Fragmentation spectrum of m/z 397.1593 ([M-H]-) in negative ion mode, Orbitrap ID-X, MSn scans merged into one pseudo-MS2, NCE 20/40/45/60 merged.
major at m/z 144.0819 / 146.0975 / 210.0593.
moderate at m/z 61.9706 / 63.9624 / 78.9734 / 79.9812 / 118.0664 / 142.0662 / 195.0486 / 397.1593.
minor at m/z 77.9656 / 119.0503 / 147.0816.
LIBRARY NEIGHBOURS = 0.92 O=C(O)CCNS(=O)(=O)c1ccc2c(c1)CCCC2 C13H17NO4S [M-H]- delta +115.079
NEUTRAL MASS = 398.1664
FORMULA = C22H26N2O3S
GROUPS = lactam, sulfonamide, benzene ring
SMILES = Cc1ccc(N2CC(CNS(=O)(=O)c3ccc4c(c3)CCCC4)CC2=O)cc1
